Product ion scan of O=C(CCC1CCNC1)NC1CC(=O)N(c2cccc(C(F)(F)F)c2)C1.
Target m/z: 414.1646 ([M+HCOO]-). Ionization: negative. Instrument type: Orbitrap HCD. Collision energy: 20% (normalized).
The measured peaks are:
strong (>30%): 368.1591 [C18H21F3N3O2-]
medium (5-30%): 44.9978 226.0482 [C11H7F3NO-]
